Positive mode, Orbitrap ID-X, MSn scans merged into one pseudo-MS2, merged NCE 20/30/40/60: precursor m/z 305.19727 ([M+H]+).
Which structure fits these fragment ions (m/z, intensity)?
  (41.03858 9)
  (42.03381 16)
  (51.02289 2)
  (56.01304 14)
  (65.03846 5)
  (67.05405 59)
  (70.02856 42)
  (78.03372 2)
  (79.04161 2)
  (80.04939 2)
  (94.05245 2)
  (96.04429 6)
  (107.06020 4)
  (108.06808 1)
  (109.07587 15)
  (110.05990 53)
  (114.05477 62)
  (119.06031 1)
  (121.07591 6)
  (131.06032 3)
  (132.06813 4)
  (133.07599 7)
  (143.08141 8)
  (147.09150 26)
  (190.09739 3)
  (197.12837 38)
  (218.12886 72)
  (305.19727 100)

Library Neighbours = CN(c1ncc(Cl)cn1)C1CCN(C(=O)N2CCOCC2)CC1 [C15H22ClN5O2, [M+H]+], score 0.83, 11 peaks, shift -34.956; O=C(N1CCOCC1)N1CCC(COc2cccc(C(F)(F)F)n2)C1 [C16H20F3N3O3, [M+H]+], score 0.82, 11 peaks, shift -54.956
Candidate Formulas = C16H24N4O2 (+0.2 ppm), C9H24N10S (-2.0 ppm), C13H25FN4O3 (-3.5 ppm), C11H24F4N4O (+4.5 ppm), C15H28O6 (+4.6 ppm); 7 CHNOPSFCl formulas within 5 ppm
Formula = C16H24N4O2
Smiles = CN(c1ccccn1)C1CCN(C(=O)N2CCOCC2)CC1
